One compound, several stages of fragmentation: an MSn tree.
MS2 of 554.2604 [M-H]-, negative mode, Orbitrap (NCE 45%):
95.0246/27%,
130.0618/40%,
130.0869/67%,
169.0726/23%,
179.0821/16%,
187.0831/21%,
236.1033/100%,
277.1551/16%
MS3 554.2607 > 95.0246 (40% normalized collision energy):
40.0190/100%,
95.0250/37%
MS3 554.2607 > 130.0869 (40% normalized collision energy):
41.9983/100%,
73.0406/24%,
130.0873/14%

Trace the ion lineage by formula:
C28H36N5O7- -(C24H33N3O6)-> C4H3N2O-
C28H36N5O7- -(C22H24N4O5)-> C6H12NO2-
formula: C28H37N5O7
np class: Amino acids and Peptides; Small peptides; Tripeptides
smiles: C(N)(Cc1ccc(O)cc1)C(=O)NCC(=O)NCC(=O)NC(Cc1ccccc1)C(=O)NC(CC(C)C)C(=O)O
name: Leu-enkephalin
